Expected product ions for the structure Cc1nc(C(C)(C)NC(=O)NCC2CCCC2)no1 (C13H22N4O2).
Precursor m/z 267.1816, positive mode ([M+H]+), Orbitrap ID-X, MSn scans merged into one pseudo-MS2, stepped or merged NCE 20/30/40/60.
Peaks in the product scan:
INTENSE (30-100%): 43.0179 [C2H3O+] 58.0651 [C3H8N+] 125.0711 [C6H9N2O+] 142.0975 [C6H12N3O+]
MODERATE (5-30%): 43.0291 [CH3N2+] 55.0542 [C4H7+] 83.0604 [C4H7N2+] 83.0855 [C6H11+] 100.1121 [C6H14N+]
FAINT (0-5%): 42.0339 [C2H4N+] 109.0285 152.0707
